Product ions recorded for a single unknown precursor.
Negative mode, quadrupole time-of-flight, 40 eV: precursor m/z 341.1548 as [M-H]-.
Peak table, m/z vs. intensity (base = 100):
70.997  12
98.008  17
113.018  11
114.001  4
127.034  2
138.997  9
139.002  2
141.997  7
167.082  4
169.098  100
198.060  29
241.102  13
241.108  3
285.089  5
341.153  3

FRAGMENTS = 241.102 C11H17N2O2S-; 198.060 C9H12NO2S-; 98.008 C4H4NS-
FORMULA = C16H26N2O4S
SMILES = Cc1nc(NCC(O)C2CCOCC2)sc1C(=O)OC(C)(C)C
